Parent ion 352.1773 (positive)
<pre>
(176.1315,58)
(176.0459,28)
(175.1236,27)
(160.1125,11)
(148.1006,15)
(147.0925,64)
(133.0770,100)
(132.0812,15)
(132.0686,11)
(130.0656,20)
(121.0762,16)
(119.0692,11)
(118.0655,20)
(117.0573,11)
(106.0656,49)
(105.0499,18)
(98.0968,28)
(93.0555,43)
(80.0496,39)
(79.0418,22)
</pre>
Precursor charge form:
[M+H]+
Chemical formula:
C19H21N5O2
Peak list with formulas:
176.1315 C11H16N2+; 147.0925 C9H11N2+; 133.0770 C8H9N2+
Please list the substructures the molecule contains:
amide, pyridine, pyrazole
SMILES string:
Cn1ncc2c(O)c(C(=O)N3CCCCCC3c3ccncc3)cnc21
Instrument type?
Bruker timsTOF Pro 2
Which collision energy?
60 eV
CCS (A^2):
189.4
